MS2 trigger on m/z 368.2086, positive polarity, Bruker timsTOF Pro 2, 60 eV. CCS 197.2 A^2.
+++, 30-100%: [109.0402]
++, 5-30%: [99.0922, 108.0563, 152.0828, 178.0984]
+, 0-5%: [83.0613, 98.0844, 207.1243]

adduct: [M+H]+
formula: C20H25N5O2
groups: amide; tertiary amine; benzene ring; piperazine; pyrazole
smiles: Cc1cc(C(=O)N2CCN(CC(=O)N3CCCc4ccccc43)CC2)[nH]n1
name: 2-[4-(3-methyl-1H-pyrazole-5-carbonyl)piperazin-1-yl]-1-(1,2,3,4-tetrahydroquinolin-1-yl)ethan-1-one
